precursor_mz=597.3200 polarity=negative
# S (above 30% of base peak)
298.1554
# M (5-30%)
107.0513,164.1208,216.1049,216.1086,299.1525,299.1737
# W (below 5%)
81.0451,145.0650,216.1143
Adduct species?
[2M-H]-
Candidate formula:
C17H21N3O2
What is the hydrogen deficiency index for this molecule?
9
Which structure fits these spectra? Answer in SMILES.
n1cc(C)cn1C1CCCN(C(=O)Cc2cccc(O)c2)C1
MS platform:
Bruker timsTOF Pro 2
CE:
60 eV
CCS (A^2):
239.5
